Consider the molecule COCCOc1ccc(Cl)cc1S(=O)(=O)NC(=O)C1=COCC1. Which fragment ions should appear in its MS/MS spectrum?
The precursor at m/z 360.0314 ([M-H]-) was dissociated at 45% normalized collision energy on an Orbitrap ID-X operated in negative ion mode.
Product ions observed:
41.9981; 7 (CNO-)
65.9980; 2 (C3NO-)
68.9977; 10 (C3HO2-)
69.0341; 19 (C4H5O-)
126.9951; 22 (C6H4ClO-)
140.9982; 3
141.9821; 100
142.9900; 9
169.0056; 2 (C8H6ClO2-)
187.9572; 13 (C6H3ClNO2S-)
190.9569; 6 (C6H4ClO3S-)
201.0318; 3
205.9677; 48 (C6H5ClNO3S-)
264.0096; 16 (C9H11ClNO4S-)
360.0311; 3 (C14H15ClNO6S-)
